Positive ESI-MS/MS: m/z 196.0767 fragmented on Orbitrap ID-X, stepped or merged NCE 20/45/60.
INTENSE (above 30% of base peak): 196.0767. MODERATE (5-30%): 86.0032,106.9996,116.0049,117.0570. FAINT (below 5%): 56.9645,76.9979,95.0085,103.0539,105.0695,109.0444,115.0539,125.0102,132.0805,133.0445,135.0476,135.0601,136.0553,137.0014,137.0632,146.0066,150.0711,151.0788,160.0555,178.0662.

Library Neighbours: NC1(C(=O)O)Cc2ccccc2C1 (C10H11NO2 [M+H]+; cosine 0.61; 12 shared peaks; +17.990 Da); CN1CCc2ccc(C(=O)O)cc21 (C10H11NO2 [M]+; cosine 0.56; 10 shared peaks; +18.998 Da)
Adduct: [M+H]+
Neutral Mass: 195.0696
Candidate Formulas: C10H10FNO2 (-0.7 ppm), C5H11ClFN5 (+3.7 ppm)
Formula: C10H10FNO2
Fragments: 117.0570 C8H7N+; 116.0049 C8HF+
Smiles: O=C(O)c1c(F)ccc2c1CNCC2
